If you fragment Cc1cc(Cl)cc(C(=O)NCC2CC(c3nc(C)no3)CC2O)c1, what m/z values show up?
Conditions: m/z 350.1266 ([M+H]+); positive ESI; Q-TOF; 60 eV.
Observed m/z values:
         M/Z      rel_int   assignment
      77.039         0.06        C6H5+
      79.055         0.04        C6H7+
      89.039         0.16        C7H5+
      99.000         0.07
     125.016         1.00      C7H6Cl+
     143.027         0.02
     153.012         0.32
Collision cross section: 187.1
